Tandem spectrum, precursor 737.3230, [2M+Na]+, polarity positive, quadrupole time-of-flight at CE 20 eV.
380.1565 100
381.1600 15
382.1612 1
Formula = C17H22F3N3O2
